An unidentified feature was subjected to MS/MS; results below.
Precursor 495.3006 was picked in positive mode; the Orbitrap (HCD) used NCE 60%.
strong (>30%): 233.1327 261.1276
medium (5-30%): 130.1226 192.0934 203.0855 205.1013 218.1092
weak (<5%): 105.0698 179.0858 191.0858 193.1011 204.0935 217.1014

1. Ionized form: [M]+
2. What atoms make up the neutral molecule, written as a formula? C33H39N2O2+
3. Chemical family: Benzenoids > Benzene and substituted derivatives > Anilides
4. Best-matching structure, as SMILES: Cc1ccc(-c2ccc3c(c2)C=C(C(=O)Nc2ccc(C[N+](C)(C)C4CCOCC4)cc2)CCC3)cc1
